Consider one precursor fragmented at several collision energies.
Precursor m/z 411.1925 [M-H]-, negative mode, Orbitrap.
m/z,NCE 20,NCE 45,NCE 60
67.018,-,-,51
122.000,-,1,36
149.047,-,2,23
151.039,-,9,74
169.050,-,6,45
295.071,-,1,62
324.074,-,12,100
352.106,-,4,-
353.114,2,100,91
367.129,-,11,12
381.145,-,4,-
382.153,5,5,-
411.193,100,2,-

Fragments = 367.129 C20H19N2O5-, 353.114 C19H17N2O5-, 67.018 C4H3O-
Formula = C23H28N2O5
Smiles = CCOc1cc(C(=O)Nc2cccc(N3CCCC3=O)c2)cc(OCC)c1OCC
